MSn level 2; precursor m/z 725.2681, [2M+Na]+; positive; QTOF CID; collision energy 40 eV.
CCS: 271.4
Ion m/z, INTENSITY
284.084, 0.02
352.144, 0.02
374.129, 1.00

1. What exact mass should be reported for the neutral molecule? 351.1383
2. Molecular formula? C20H18FN3O2
3. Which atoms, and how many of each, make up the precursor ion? C40H36F2N6NaO4+
